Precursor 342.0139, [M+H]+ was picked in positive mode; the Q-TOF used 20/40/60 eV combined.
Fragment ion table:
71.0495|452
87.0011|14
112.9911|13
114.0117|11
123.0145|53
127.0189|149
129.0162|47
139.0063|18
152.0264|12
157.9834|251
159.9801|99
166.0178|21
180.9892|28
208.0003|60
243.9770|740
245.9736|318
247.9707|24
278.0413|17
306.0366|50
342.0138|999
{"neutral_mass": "341.0059", "precursor_ion": "C13H13ClN3O2S2+", "fragments": "243.9770 C8H7ClN3S2+; 208.0003 C8H6N3S2+; 71.0495 C4H7O+", "formula": "C13H12ClN3O2S2", "rdbe": "9", "groups": "amide, benzene ring, aryl chloride", "smiles": "O=C(Nc1ccc(Sc2nncs2)c(Cl)c1)C1CCCO1"}
